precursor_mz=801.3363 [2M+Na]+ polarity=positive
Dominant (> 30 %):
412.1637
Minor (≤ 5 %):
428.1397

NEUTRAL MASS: 389.1739
FORMULA: C23H23N3O3
FRAGMENTS: 412.1637 C23H23N3NaO3+
INSTRUMENT: Bruker timsTOF Pro 2
COLLISION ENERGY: stepped 20/40/60 eV
CCS: 279.5
